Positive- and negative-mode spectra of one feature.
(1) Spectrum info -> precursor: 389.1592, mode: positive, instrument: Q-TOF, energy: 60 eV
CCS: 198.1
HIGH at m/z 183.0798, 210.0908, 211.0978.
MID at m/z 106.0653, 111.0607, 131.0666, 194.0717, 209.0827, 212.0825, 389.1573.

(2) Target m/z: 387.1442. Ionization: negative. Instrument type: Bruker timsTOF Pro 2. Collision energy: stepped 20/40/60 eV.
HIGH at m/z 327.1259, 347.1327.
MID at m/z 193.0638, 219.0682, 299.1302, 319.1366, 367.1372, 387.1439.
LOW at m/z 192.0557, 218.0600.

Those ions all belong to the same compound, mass 388.1519 from 389.1592 as [M+H]+, 388.1515 from 387.1442 as [M-H]-.
{"formula": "C20H19F3N4O", "fragments": "from the [M+H]+ precursor, 211.0978 C12H11N4+, 209.0827 C12H9N4+, 183.0798 C13H11O+, 131.0666 C7H9F2+, 111.0607 C7H8F+", "smiles": "O=C(Nc1ccc(-c2cn3cccnc3n2)cc1)C1CCCCC1C(F)(F)F"}
